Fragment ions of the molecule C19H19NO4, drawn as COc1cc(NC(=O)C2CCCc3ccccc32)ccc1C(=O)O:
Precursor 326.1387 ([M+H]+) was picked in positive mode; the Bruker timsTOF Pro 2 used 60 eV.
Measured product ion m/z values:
abundant [above 30% of base peak] | 91.0549 [C7H7+], 107.0373 [C6H5NO+], 131.0863 [C10H11+], 150.0557 [C8H8NO2+]
less abundant [5-30%] | 79.0428 [C5H5N+], 92.0503 [C6H6N+], 94.0657 [C6H8N+], 115.0549 [C9H7+], 116.0625 [C9H8+], 120.0453 [C7H6NO+], 129.0702 [C10H9+], 135.0320 [C7H5NO2+]
low abundance [below 5%] | 65.0398 [C5H5+], 77.0401 [C6H5+], 103.0549 [C8H7+], 122.0610 [C7H8NO+], 128.0634 [C10H8+]
